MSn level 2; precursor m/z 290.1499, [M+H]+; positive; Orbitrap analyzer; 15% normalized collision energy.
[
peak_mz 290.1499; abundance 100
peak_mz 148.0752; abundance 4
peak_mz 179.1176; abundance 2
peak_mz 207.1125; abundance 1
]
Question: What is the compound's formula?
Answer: C15H19N3O3
Question: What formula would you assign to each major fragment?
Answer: 148.0752 C9H10NO+
Question: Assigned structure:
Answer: O=C1CCC(C(=O)N(C)C2CCOC2c2cccnc2)N1
